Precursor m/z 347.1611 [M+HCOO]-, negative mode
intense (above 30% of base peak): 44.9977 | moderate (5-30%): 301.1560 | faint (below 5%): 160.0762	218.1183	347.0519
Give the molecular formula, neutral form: C17H22N2O3
Which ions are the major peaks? 301.1560 C17H21N2O3-, 160.0762 C10H10NO-
What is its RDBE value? 8
Does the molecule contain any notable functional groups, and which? amide; benzene ring
Inferred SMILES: CC1(NC(=O)c2ccc(C(=O)NC3CC3)cc2)CCCOC1
Instrument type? Orbitrap ID-X
Collision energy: stepped or merged NCE 15/20/60
